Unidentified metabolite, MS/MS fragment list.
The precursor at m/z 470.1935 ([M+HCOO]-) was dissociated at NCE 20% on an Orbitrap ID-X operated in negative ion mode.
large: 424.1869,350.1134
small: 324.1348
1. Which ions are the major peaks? 424.1869 C23H26N3O5-, 350.1134 C19H16N3O4-
2. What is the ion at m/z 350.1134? C19H16N3O4-
3. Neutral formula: C23H27N3O5
4. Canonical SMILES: C1(=O)c2cccc(C#CCCCNC(=O)OC(C)(C)C)c2CN1C1CCC(=O)NC1=O
